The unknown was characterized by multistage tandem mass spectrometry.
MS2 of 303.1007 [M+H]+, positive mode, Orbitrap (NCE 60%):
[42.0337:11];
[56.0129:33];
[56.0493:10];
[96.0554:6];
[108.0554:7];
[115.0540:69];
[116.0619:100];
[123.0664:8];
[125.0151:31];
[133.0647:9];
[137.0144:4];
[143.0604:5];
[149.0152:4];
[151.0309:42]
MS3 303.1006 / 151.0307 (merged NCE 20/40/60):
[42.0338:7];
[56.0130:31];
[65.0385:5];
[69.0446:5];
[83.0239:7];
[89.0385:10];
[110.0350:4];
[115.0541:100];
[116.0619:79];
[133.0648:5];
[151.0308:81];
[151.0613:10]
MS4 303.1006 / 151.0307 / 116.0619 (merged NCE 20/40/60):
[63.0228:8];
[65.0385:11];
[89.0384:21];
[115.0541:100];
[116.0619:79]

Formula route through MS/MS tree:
C15H16ClN4O+, minus C6H8N4O gives C9H8Cl+, minus Cl gives C9H8+
What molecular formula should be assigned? C15H15ClN4O. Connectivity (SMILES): O=C(N1CCn2ncnc2C1)C1(c2cccc(Cl)c2)CC1.
